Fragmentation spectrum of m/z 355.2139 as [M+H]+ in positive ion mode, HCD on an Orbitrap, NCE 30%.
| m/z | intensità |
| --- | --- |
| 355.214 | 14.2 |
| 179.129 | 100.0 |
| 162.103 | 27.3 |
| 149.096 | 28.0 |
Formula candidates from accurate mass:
C18H31N2O3P (-1.7 ppm), C12H28ClFN8O (+2.1 ppm), C20H26N4O2 (+3.0 ppm), C12H31ClN8S (-4.1 ppm); 20 CHNOPSFCl formulas within 5 ppm
Determine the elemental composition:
C20H26N4O2
Precursor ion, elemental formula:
C20H27N4O2+
Rings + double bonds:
10
Groups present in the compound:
amide, methoxy, benzene ring, piperidine
Translate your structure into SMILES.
CCC(C(=O)NC1CCCN(c2cccnn2)C1)c1ccc(OC)cc1
Exam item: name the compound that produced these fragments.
2-(4-methoxyphenyl)-N-[1-(pyridazin-3-yl)piperidin-3-yl]butanamide
